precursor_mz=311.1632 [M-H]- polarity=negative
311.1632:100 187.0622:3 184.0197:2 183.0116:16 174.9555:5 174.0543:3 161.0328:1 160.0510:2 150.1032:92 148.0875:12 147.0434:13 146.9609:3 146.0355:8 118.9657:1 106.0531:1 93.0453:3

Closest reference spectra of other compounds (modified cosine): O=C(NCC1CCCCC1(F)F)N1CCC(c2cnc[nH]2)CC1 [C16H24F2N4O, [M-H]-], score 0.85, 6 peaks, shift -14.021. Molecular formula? C16H20N6O. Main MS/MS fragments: 187.0622 C9H7N4O-, 150.1032 C8H12N3-, 148.0875 C8H10N3-, 146.0355 C7H4N3O-, 93.0453 C5H5N2-. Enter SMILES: COc1ccc2[nH]c(CN3CCC(c4ncc[nH]4)CC3)nc2n1. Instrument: Orbitrap ID-X. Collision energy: merged NCE 20/45/60.
